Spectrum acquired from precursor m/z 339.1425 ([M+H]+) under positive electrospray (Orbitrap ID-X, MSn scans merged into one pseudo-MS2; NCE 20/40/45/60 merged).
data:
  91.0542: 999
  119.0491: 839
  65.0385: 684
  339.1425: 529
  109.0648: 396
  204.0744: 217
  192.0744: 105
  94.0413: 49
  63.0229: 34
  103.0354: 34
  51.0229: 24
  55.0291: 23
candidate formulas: C14H14N10O (+0.1 ppm), C12H22F4O6 (-0.1 ppm), C16H17F3N4O (-0.7 ppm), C8H19ClF4N8 (-1.5 ppm); 29 CHNOPSFCl formulas within 5 ppm
formula: C16H17F3N4O
fragments: 204.0744 C8H9F3N3+; 192.0744 C7H9F3N3+; 119.0491 C8H7O+; 103.0354 C5H5F2+; 91.0542 C7H7+
rdbe: 9
smiles: Cc1cccc(C(=O)NCc2nnc3n2CCC(C(F)(F)F)C3)c1
